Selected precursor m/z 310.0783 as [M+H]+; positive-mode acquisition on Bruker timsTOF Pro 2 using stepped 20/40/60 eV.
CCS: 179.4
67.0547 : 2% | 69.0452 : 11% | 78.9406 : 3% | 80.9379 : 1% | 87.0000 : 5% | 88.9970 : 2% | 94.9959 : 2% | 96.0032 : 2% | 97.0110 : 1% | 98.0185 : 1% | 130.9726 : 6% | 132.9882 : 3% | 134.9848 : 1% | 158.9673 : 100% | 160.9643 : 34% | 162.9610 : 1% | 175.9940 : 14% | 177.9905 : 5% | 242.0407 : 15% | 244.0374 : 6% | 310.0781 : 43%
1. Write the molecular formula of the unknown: C14H16ClN3OS
2. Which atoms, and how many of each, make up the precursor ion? C14H17ClN3OS+
3. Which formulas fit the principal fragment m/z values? 242.0407 C11H13ClNOS+, 175.9940 C6H7ClNOS+, 158.9673 C6H4ClOS+, 130.9726 C5H4ClS+, 69.0452 C3H5N2+
4. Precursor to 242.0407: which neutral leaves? C3H4N2
5. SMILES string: Cc1csc(C(=O)NC2CC(Cn3ccnc3)C2)c1Cl
6. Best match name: 3-chloro-N-{3-[(1H-imidazol-1-yl)methyl]cyclobutyl}-4-methylthiophene-2-carboxamide
